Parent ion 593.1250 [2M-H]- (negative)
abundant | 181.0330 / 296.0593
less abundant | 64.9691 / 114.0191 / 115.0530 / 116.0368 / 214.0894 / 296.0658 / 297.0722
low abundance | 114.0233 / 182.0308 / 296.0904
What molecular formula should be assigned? C13H15NO5S. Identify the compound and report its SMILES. O=C(O)C1(O)CN(S(=O)(=O)C2Cc3ccccc3C2)C1. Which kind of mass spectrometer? Bruker timsTOF Pro 2. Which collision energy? 40 eV. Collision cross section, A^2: 224.5.
